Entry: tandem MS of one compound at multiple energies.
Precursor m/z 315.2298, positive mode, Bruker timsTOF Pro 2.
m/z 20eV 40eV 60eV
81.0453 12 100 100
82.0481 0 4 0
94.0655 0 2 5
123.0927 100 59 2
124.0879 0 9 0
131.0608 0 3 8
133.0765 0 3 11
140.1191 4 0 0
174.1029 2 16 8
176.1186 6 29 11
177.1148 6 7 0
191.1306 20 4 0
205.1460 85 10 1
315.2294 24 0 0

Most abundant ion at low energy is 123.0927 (C7H11N2+); at high energy it is 81.0453 (C4H5N2+).
Question: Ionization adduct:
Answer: [M+H]+
Question: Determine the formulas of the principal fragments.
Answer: 205.1460 C11H17N4+, 191.1306 C10H15N4+, 176.1186 C10H14N3+, 174.1029 C10H12N3+, 133.0765 C8H9N2+, 123.0927 C7H11N2+, 81.0453 C4H5N2+
Question: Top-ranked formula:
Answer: C17H26N6
Question: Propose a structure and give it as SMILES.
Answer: CC(C)n1cncc1CN1CCCC1c1ccc(N(C)C)nn1
